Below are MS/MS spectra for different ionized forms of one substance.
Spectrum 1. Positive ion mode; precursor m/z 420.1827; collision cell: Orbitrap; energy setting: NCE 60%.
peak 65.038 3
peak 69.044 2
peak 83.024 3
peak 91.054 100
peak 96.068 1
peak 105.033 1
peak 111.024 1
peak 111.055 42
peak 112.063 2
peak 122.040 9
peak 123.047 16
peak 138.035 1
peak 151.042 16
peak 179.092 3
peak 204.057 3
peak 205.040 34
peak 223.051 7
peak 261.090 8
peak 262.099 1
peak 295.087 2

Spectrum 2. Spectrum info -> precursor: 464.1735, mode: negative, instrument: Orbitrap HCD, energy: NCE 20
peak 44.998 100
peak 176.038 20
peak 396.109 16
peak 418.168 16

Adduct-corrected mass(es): 419.1754 from 420.1827 as [M+H]+; 419.1753 from 464.1735 as [M+HCOO]-.
formula: C23H22FN5O2
fragments: from the [M+HCOO]- precursor, 418.168 C23H21FN5O2-
smiles: c1(COc2cn(-c3ccc(F)cc3)nc2C(=O)NCCCn2ccnc2)ccccc1
